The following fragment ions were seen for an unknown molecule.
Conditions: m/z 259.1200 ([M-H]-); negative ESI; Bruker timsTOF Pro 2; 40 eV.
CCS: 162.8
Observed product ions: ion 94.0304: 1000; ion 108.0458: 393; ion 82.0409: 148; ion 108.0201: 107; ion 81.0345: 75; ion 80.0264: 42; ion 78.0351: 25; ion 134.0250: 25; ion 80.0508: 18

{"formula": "C13H16N4O2", "smiles": "CC(C)n1nccc1NC(=O)Cn1ccccc1=O", "name": "2-(2-oxo-1,2-dihydropyridin-1-yl)-N-[1-(propan-2-yl)-1H-pyrazol-5-yl]acetamide"}
